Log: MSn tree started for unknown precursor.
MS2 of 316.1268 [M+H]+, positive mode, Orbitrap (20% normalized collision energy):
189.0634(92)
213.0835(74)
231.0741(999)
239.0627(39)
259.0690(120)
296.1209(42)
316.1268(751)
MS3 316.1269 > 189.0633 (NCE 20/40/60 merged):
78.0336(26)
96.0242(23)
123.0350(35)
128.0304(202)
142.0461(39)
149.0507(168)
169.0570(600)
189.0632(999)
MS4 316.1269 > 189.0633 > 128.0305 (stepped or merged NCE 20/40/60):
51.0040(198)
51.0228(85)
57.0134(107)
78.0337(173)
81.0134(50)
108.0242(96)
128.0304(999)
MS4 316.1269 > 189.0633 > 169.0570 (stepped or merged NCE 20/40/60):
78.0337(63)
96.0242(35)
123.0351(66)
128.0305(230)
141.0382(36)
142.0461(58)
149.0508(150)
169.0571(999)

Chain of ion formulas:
C14H17F3N3O2+ -(C6H9NO2)-> C8H8F3N2+ -(C2H4FN)-> C6H4F2N+
C14H17F3N3O2+ -(C6H9NO2)-> C8H8F3N2+ -(FH)-> C8H7F2N2+
{"formula": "C14H16F3N3O2", "smiles": "c1ccc(C(F)(F)F)c(N2CCOC(C(=O)NC3CC3)C2)n1"}
